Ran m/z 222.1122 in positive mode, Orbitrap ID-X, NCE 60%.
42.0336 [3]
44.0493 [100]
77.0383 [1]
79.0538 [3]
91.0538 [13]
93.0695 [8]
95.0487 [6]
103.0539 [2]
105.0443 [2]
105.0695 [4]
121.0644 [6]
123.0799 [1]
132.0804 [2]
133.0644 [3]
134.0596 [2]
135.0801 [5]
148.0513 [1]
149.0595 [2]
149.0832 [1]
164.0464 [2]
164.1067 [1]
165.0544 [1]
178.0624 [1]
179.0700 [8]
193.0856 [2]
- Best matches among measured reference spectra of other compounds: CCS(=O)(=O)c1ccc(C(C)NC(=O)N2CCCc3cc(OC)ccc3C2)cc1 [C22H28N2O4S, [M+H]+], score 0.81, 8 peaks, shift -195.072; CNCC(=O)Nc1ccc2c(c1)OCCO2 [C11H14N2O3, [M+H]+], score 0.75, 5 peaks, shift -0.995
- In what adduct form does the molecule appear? [M+H]+
- State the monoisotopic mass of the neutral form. 221.1052
- What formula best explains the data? C12H15NO3
- What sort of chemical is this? Organoheterocyclic compounds > Tetrahydroisoquinolines
- NPClassifier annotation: Alkaloids / Tyrosine alkaloids
- Assigned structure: COc1c2c(cc3c1OCO3)CCN(C)C2
- Which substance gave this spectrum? Hydrocotarnine
